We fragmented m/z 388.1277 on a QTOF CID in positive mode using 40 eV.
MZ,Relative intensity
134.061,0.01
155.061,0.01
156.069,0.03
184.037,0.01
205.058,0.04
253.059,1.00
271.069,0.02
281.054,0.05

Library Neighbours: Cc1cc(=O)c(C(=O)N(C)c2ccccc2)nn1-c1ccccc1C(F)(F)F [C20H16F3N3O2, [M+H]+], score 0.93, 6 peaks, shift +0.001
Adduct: [M+H]+
Neutral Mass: 387.1195
Candidate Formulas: C20H16F3N3O2 (+2.5 ppm), C18H27ClNO2PS (+4.0 ppm), C13H21F4N5S2 (+7.7 ppm), C12H24ClFN5O4P (-8.8 ppm); 131 CHNOPSFCl formulas within 10 ppm
Formula: C20H16F3N3O2
Fragments: 281.054 C13H8F3N2O2+; 253.059 C12H8F3N2O+
Smiles: Cc1cc(=O)c(C(=O)N(C)c2ccccc2)nn1-c1cccc(C(F)(F)F)c1
